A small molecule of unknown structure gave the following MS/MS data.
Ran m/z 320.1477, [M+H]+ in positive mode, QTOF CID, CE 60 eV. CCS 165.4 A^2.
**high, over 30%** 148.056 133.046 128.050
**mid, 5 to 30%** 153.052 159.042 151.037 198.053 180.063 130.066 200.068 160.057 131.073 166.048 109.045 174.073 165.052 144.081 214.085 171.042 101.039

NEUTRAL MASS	319.1395
PRECURSOR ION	C15H21F3NO3+
FRAGMENTS	214.085 C11H11F3N+, 200.068 C10H9F3N+, 198.053 C10H7F3N+, 171.042 C9H6F3+, 159.042 C8H6F3+, 144.081 C10H10N+, 131.073 C9H9N+, 109.045 C7H6F+
FORMULA	C15H20F3NO3
RDBE	5
GROUPS	alcohol; methoxy; tertiary amine; benzene ring; morpholine; trifluoromethyl
SMILES	COCC(O)CN1CCOC(c2ccccc2C(F)(F)F)C1
